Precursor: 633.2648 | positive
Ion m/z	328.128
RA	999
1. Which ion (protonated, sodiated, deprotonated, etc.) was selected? [2M+Na]+
2. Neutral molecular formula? C15H19N3O4
3. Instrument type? Bruker timsTOF Pro 2
4. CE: stepped 20/40/60 eV
5. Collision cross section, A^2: 243.8
